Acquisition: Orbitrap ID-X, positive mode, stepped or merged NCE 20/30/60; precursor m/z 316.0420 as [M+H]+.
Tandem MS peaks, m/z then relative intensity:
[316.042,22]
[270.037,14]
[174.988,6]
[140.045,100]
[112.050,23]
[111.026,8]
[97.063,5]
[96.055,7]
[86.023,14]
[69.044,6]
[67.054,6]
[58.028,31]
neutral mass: 315.0347
precursor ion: C11H14N3O4S2+
fragments: 270.037 C10H12N3O2S2+, 140.045 C5H6N3O2+, 112.050 C4H6N3O+, 111.026 C6H7S+, 96.055 C4H6N3+
formula: C11H13N3O4S2
smiles: Cc1cc(S(=O)(=O)Nc2cnn(CC(=O)O)c2)c(C)s1
